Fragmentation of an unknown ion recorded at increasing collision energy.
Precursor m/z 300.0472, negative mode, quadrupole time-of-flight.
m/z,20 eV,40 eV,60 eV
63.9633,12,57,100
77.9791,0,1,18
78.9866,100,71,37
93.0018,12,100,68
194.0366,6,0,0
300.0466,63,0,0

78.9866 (CH3O2S-) is most intense at low collision energy but is overtaken by 63.9633 (O2S-) at high collision energy.
1. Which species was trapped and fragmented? [M-H]-
2. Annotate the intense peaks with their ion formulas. 93.0018 C2H5O2S-; 78.9866 CH3O2S-; 77.9791 CH2O2S-; 63.9633 O2S-
3. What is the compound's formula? C13H16ClNO3S
4. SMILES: CS(=O)(=O)CCNC(=O)C1(c2cccc(Cl)c2)CC1
